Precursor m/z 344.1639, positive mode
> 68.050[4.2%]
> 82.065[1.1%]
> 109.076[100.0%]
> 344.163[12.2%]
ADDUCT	[M+H]+
FORMULA	C18H22ClN5
PRECURSOR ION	C18H23ClN5+
FRAGMENTS	109.076 C6H9N2+
SMILES	Cc1nn(C)cc1CNc1cnn(-c2ccccc2Cl)c1C(C)C
NAME	1-(2-chlorophenyl)-N-[(1,3-dimethyl-1H-pyrazol-4-yl)methyl]-5-(propan-2-yl)-1H-pyrazol-4-amine
INSTRUMENT	Bruker timsTOF Pro 2
COLLISION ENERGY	20/40/60 eV combined
CCS	178.1
